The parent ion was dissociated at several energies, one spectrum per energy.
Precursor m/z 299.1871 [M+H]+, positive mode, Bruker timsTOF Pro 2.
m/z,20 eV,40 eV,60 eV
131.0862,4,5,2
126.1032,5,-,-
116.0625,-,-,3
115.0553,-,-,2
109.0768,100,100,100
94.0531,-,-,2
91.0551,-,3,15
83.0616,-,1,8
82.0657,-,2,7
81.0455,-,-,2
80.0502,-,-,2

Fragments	109.0768 C6H9N2+, 91.0551 C7H7+
Formula	C17H22N4O
Smiles	CC(NC(=O)NCC1CC1c1ccccc1)c1ccn(C)n1
Name	rac-1-[1-(1-methyl-1H-pyrazol-3-yl)ethyl]-3-{[(1R,2R)-2-phenylcyclopropyl]methyl}urea
